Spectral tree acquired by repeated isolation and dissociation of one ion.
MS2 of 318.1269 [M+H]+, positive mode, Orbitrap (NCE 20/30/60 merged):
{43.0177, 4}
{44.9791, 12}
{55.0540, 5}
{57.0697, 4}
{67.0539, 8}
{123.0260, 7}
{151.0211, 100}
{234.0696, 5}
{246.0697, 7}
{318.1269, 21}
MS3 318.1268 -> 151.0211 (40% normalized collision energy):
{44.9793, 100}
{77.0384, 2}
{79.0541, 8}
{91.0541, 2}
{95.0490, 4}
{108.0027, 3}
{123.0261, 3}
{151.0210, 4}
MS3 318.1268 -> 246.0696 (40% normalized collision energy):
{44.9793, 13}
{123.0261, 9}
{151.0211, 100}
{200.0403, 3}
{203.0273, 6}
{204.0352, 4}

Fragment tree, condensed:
C16H20N3O2S+ -(C8H13N3O)-> C8H7OS+
C16H20N3O2S+ -(C4H8O)-> C12H12N3OS+
{"formula": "C16H19N3O2S", "smiles": "CSc1ccccc1C(=O)Nc1cnn(C2CCOCC2)c1"}
